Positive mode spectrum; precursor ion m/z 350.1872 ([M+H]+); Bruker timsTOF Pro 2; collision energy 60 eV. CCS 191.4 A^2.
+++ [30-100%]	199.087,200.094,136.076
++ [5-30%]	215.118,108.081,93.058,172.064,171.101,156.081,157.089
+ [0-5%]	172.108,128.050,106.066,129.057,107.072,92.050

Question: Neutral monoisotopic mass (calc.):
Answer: 349.1790
Question: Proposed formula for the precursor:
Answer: C21H24N3O2+
Question: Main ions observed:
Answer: 200.094 C12H12N2O+; 199.087 C12H11N2O+; 136.076 C8H10NO+
Question: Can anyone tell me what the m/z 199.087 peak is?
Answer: C12H11N2O+
Question: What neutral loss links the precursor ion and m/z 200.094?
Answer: C9H12NO
Question: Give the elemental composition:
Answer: C21H23N3O2
Question: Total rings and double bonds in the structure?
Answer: 12
Question: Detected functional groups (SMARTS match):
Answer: amide; benzene ring; pyridine
Question: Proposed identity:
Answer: N-[(4,6-dimethyl-2-oxo-1,2-dihydropyridin-3-yl)methyl]-2-(propan-2-yl)quinoline-4-carboxamide
Question: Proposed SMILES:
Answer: Cc1cc(C)c(CNC(=O)c2cc(C(C)C)nc3ccccc23)c(=O)[nH]1
